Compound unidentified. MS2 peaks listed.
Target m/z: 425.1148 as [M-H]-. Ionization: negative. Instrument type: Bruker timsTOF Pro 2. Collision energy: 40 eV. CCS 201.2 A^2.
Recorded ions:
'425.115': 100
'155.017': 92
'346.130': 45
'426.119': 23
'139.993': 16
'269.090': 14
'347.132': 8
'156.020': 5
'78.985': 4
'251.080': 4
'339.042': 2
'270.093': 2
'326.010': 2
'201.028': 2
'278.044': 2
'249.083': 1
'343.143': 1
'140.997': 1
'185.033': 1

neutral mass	426.1225
precursor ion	C20H20F3N2O3S-
fragments	269.090 C13H12F3N2O-; 155.017 C7H7O2S-; 139.993 C6H4O2S-
formula	C20H21F3N2O3S
rdbe	10
groups	amide, aniline nitrogen, benzene ring, piperidine, trifluoromethyl
smiles	C1CCN(c2ccc(C(F)(F)F)cc2NC(=O)c2ccc(S(C)(=O)=O)cc2)CC1
name	4-methanesulfonyl-N-[2-(piperidin-1-yl)-5-(trifluoromethyl)phenyl]benzamide
